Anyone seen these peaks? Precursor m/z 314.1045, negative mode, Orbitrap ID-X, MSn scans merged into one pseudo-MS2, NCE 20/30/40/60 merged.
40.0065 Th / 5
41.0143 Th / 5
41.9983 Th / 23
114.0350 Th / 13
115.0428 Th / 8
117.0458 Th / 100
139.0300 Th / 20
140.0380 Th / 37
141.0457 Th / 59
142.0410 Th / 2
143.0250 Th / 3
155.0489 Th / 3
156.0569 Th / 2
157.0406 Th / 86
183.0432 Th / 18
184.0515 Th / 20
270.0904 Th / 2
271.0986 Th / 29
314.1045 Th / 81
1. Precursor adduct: [M-H]-
2. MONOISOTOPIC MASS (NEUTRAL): 315.1120
3. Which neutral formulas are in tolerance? C18H13N5O (-0.7 ppm), C17H17NO5 (+3.5 ppm), C11H19F2NO7 (-3.8 ppm), C15H19F2NO2S (+4.2 ppm); 21 CHNOPSFCl formulas within 5 ppm
4. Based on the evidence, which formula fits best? C18H13N5O
5. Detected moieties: benzene ring, indole, imidazole
6. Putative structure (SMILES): c1cc(-c2nc(Cn3cnc4ccccc43)no2)c2[nH]ccc2c1
7. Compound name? 1-{[5-(1H-indol-7-yl)-1,2,4-oxadiazol-3-yl]methyl}-1H-1,3-benzodiazole
